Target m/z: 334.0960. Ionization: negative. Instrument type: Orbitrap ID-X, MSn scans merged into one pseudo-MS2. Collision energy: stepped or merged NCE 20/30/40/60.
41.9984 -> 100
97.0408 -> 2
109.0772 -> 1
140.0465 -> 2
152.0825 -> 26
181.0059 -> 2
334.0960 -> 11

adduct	[M-H]-
neutral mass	335.1037
candidate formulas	C16H18ClN3O3 (-1.2 ppm), C11H19Cl2N7O (+1.4 ppm), C10H19F2NO9 (+1.5 ppm), C15H15F2N5S (+4.9 ppm); 34 CHNOPSFCl formulas within 5 ppm
formula	C16H18ClN3O3
fragments	152.0825 C7H10N3O-; 41.9984 CNO-
smiles	Cc1nn(C)c(C)c1C(=O)NC(CC(=O)O)c1cccc(Cl)c1
name	3-(3-chlorophenyl)-3-[(1,3,5-trimethyl-1H-pyrazol-4-yl)formamido]propanoic acid
